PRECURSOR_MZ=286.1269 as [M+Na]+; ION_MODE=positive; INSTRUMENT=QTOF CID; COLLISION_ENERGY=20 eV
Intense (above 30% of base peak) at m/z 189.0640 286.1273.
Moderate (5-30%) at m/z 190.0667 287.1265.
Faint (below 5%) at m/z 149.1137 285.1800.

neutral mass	263.1382
formula	C12H17N5O2
name	3-(3,5-dimethyl-1H-1,2,4-triazol-1-yl)-2-methyl-N-(5-methyl-1,2-oxazol-3-yl)propanamide
smiles	Cc1cc(NC(=O)C(C)Cn2nc(C)nc2C)no1
